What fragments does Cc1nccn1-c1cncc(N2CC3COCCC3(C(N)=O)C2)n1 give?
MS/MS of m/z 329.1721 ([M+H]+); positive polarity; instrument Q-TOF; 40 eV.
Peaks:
[97.065,4] = C6H9O+
[124.076,4] = C7H10NO+
[126.091,10] = C7H12NO+
[172.087,4] = C10H10N3+
[175.086,5]
[176.093,4] = C8H10N5+
[179.106,3]
[188.093,12] = C9H10N5+
[202.101,7]
[219.124,5] = C11H15N4O+
[240.124,7] = C13H14N5+
[243.125,4] = C13H15N4O+
[252.126,5] = C14H14N5+
[254.139,6] = C14H16N5+
[284.151,35] = C15H18N5O+
[329.172,100] = C16H21N6O2+
CCS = 181.8
